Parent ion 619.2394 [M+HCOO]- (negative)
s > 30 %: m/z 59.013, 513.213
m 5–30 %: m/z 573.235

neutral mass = 574.2414
candidate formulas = C30H38O11 (-0.4 ppm), C33H28F2N8 (+1.2 ppm), C18H42Cl2F2N8O4S (+3.0 ppm), C21H43N4O10PS (-4.4 ppm), C27H43Cl2F3O5 (-4.8 ppm); 266 CHNOPSFCl formulas within 5 ppm
formula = C30H38O11
np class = Terpenoids / Triterpenoids / Limonoids
name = Isochuanliansu
smiles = CC(=O)OC1CC(O)C23COC(O)C1(C)C2CC(O)C1(C)C2C(=O)CC(c4ccoc4)C2(C)C(OC(C)=O)C(=O)C13
main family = Meliaceae
instrument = Orbitrap ID-X
collision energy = 20% (normalized)
